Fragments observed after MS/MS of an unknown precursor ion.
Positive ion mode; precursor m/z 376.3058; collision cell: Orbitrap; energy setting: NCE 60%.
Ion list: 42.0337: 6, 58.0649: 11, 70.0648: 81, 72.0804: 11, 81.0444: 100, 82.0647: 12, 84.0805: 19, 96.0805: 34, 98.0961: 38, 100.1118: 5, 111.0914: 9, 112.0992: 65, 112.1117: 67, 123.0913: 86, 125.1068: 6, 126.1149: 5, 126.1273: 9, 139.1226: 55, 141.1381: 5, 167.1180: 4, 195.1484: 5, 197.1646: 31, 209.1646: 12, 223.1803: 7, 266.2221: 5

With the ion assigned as [M+H]+, the free molecule has mass 376.3058 - 1.0073 = 375.2985.
We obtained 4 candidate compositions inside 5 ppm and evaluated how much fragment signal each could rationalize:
C20H41NO5 +0.1 ppm, 36%
C21H45NS2 -2.2 ppm, 36%
C21H37N5O -3.4 ppm, 99%
C21H42FNOS +3.8 ppm, 42%
Discriminating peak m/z 81.0444: C21H37N5O explains as C4H5N2+; C21H42FNOS has no candidate.
The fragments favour C21H37N5O (-3.4 ppm; RDBE 6).
Annotated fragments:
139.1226 C8H15N2+, loss of C13H23N3O
123.0913 C7H11N2+, loss of C14H27N3O
112.1117 C7H14N+, loss of C14H24N4O
112.0992 C6H12N2+, loss of C15H26N3O
98.0961 C6H12N+, loss of C15H26N4O
81.0444 C4H5N2+, loss of C17H33N3O
70.0648 C4H8N+, loss of C17H30N4O
Structural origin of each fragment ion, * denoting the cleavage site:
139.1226 *CN1CCCN(C(*)C)CC1
123.0913 *Cc1nccn1C(C)C
112.0992 *CN1CCCN(*)CC1
98.0961 *N1CCCCCC1
Note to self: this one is CC(C(=O)N1CCCCCC1)N1CCCN(Cc2nccn2C(C)C)CC1, C21H37N5O.
